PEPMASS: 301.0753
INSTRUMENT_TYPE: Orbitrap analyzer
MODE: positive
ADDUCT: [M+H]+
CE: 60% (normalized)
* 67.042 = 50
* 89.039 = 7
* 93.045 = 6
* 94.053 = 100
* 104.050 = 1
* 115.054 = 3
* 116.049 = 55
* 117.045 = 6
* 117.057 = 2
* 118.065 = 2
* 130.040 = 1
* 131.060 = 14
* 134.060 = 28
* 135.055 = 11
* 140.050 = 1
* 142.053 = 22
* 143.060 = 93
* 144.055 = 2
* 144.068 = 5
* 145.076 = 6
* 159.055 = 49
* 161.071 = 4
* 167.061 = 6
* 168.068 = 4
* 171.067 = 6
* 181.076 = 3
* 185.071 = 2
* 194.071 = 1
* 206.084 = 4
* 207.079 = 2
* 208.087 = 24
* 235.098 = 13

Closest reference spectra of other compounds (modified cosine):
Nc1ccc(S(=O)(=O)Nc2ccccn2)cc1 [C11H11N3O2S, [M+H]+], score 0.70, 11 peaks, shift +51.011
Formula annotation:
C14H12N4O2S
Assigned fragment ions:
145.076 C9H9N2+, 143.060 C9H7N2+, 142.053 C9H6N2+, 94.053 C5H6N2+, 93.045 C5H5N2+
Write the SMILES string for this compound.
O=S(=O)(Nc1ccccn1)c1ccc(-n2cccn2)cc1
Identify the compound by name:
4-(1H-pyrazol-1-yl)-N-(pyridin-2-yl)benzene-1-sulfonamide
